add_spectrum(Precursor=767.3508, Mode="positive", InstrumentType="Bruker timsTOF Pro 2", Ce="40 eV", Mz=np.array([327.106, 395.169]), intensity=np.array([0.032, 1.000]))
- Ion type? [2M+Na]+
- Top-ranked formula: C19H24N4O4
- Ion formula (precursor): C38H48N8NaO8+
- Detected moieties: amide, methoxy, pyridine, pyrrolidine
- Propose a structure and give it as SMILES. COC1CC(c2nnc(C)o2)N(C(=O)c2ccc(OC3CCCC3)nc2)C1
